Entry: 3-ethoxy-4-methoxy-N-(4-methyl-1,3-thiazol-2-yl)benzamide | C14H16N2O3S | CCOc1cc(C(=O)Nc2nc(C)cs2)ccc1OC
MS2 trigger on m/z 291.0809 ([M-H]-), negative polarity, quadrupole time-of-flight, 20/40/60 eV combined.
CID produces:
112.011 / 80; 175.015 / 13; 219.079 / 13;
247.018 / 11; 262.042 / 15; 276.057 / 11;
291.082 / 100
CCS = 174.7
